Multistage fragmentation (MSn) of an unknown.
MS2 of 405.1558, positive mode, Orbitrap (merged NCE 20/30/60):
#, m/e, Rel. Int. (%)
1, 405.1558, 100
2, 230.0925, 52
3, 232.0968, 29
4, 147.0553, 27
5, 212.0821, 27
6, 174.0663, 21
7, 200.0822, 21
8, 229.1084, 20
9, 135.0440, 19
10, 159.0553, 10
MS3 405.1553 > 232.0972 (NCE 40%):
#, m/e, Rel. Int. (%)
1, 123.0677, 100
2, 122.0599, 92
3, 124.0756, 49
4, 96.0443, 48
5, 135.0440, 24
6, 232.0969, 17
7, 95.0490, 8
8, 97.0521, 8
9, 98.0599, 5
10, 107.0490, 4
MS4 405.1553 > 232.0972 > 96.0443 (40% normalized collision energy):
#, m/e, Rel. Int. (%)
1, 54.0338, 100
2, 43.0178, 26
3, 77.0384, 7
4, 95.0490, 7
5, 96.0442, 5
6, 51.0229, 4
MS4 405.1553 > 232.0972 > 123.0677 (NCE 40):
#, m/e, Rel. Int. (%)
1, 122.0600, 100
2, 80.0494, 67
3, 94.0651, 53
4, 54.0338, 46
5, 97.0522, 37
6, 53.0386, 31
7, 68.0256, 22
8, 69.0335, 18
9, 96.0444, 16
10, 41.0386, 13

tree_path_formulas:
C22H21N4O4+ -(C9H7N3O)-> C13H14NO3+ -(C8H8O2)-> C5H6NO+
C22H21N4O4+ -(C9H7N3O)-> C13H14NO3+ -(C6H5O2)-> C7H9NO+
Question: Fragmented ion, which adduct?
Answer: [M+H]+
Question: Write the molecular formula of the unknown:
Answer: C22H20N4O4
Question: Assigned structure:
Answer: c1cccc2c1OC(CC(=O)N1CC(n3nc(-c4ccncc4)ccc3=O)C1)CO2
